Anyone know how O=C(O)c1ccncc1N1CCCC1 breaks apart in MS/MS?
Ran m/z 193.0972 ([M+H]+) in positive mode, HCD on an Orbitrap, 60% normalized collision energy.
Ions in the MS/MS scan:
Intense (>30%): 53.0384 [C4H5+]	80.0492 [C5H6N+]	82.0648	94.0649 | Moderate (5-30%): 55.0541 [C4H7+]	67.0414	68.0492 [C4H6N+]	70.0648 [C4H8N+]	78.0336 [C5H4N+]	79.0414 [C5H5N+]	81.0570	96.0441 [C5H6NO+]	104.0492 [C7H6N+]	107.0601 [C6H7N2+]	117.0571 [C8H7N+]	119.0601 [C7H7N2+]	121.0758 [C7H9N2+]	122.0962	132.0806 [C9H10N+]	149.1072 [C9H13N2+]
